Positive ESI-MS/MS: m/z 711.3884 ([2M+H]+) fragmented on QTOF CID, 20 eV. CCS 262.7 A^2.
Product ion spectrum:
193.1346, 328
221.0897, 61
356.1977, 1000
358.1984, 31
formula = C20H25N3O3
rdbe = 10
smiles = COc1cccc(CNC(=O)NCC(=O)Nc2c(C)cc(C)cc2C)c1
